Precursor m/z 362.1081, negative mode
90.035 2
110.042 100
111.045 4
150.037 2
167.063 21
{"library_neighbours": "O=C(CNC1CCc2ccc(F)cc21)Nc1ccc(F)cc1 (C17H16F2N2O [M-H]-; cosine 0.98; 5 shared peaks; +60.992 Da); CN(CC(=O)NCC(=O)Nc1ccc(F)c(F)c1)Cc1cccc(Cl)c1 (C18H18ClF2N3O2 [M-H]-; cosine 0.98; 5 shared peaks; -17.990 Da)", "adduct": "[M-H]-", "candidate_formulas": "C18H19ClFN3O2 (+1.1 ppm), C16H23F2NO2S2 (+4.3 ppm), C15H25NO5S2 (-5.6 ppm), C10H24Cl2FN7S (-5.8 ppm), C14H23FN3O3PS (-7.7 ppm); 94 CHNOPSFCl formulas within 10 ppm", "formula": "C18H19ClFN3O2", "fragments": "167.063 C8H8FN2O-, 110.042 C6H5FN-", "smiles": "c1cccc(Cl)c1CN(C)CC(=O)NCC(=O)Nc1ccc(F)cc1", "instrument": "Bruker timsTOF Pro 2", "collision_energy": "60 eV", "ccs": "186.2"}
